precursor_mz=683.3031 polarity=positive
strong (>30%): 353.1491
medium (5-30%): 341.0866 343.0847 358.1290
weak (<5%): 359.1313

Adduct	[2M+Na]+
Formula	C18H22N2O4
Instrument	Bruker timsTOF Pro 2
Collision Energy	20 eV
Ccs	246.0
